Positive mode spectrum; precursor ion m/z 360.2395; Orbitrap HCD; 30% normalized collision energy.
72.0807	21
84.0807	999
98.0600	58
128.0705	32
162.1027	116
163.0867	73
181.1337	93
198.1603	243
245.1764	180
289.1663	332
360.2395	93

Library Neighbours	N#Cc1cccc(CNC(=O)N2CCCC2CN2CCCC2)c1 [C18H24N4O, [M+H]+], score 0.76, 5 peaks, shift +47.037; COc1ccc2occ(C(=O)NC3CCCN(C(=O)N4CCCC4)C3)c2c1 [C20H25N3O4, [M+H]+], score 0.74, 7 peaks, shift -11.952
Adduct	[M+H]+
Formula	C19H29N5O2
Fragments	289.1663 C15H21N4O2+, 245.1764 C14H21N4+, 198.1603 C10H20N3O+, 181.1337 C10H17N2O+, 163.0867 C9H11N2O+, 162.1027 C9H12N3+, 98.0600 C5H8NO+, 84.0807 C5H10N+
Groups	amide; urea; piperidine; pyrrolidine; pyrazole
Smiles	O=C(Cc1n[nH]c2c1CCCC2)NC1CCCN(C(=O)N2CCCC2)C1
